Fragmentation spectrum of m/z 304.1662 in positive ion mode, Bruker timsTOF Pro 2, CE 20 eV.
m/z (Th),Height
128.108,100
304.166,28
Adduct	[M+H]+
Neutral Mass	303.1583
Precursor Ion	C16H22N3O3+
Fragments	128.108 C7H14NO+
Formula	C16H21N3O3
Groups	amide, lactam, tertiary amine, benzene ring, morpholine
Smiles	CC1CN(C(C)C(=O)N2CC(=O)Nc3ccccc32)CCO1
Name	4-[2-(2-methylmorpholin-4-yl)propanoyl]-1,2,3,4-tetrahydroquinoxalin-2-one
